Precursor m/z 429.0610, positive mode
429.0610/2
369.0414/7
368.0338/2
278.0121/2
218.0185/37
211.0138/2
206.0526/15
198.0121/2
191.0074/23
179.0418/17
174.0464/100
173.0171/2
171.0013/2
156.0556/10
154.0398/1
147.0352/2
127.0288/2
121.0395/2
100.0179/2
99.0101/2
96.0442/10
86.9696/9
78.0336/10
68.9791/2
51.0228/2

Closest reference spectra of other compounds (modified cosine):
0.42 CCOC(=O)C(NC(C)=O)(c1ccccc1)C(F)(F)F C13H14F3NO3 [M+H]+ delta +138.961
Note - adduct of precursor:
[M+H]+
Formula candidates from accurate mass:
C18H10F6N4S (+1.6 ppm), C17H15ClF6N2S (-2.7 ppm), C18H8N10O2S (-3.5 ppm), C16H15F2N4O4PS (+4.1 ppm), C15H17ClF4N4S2 (+4.2 ppm); 167 CHNOPSFCl formulas within 5 ppm
Which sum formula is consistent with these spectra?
C18H10F6N4S
Assign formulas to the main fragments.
369.0414 C18H8F3N4S+
Identify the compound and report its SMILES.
FC(F)(F)c1ccc(Nc2nc(-c3c(C(F)(F)F)nc4ccccn34)cs2)cc1
Chemical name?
Antitumor Compound 1
Which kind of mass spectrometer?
Orbitrap ID-X, MSn scans merged into one pseudo-MS2
Which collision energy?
stepped or merged NCE 20/40/60
